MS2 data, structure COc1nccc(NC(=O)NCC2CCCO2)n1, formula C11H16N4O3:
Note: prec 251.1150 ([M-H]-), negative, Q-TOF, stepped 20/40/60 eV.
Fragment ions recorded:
S (above 30% of base peak): 124.051
M (5-30%): 65.014, 109.027
